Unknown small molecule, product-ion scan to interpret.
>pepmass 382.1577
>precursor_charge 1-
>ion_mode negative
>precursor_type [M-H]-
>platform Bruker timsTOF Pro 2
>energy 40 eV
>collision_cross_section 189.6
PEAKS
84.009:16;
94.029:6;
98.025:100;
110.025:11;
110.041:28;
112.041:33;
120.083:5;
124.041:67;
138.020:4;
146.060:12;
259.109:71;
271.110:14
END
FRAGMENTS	259.109 C14H15N2O3-, 124.041 C6H6NO2-, 98.025 C4H4NO2-
FORMULA	C21H22FN3O3
RDBE	12
GROUPS	amide, lactam, benzene ring, aryl fluoride
SMILES	Cc1cccc(NC(=O)CNC(=O)C2CC(=O)N(c3ccccc3F)C2)c1C
